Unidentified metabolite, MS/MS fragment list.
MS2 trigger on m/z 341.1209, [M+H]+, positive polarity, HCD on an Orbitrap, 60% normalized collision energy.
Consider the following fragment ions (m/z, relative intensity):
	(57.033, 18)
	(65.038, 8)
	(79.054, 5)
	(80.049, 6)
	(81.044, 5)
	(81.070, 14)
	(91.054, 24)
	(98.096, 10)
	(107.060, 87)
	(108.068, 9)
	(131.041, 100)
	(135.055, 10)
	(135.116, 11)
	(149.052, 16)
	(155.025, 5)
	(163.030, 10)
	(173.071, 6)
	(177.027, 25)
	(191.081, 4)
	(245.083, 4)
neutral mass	340.1147
precursor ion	C15H16F3N4O2+
formula	C15H15F3N4O2
rdbe	9
groups	amide, benzene ring, pyrazole, trifluoromethyl
smiles	CCC(=O)Nc1ccc(NC(=O)c2cc(C(F)(F)F)nn2C)cc1
